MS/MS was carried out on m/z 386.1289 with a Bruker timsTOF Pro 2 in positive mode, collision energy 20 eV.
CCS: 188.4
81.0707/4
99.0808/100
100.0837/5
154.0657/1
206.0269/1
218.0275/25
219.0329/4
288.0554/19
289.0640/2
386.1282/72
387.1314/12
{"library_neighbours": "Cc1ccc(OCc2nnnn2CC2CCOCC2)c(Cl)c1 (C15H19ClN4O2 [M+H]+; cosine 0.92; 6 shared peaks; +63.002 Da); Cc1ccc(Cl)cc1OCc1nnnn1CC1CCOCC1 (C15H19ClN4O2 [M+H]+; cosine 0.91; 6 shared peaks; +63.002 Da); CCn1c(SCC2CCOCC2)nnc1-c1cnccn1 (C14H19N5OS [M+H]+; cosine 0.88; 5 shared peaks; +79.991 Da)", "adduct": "[M+H]+", "formula": "C18H19N5O3S", "fragments": "288.0554 C12H10N5O2S+, 218.0275 C11H8NO2S+, 99.0808 C6H11O+", "smiles": "O=S1(=O)c2cccc3cccc(c23)N1Cc1nnnn1CC1CCOCC1"}
